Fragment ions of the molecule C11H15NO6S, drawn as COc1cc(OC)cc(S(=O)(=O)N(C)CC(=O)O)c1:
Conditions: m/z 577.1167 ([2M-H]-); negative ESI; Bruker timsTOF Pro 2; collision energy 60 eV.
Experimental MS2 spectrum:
>30%: [201.0226 [C8H9O4S-]]
5-30%: [137.0604 [C8H9O2-] 137.0649]
Collision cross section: 224.2
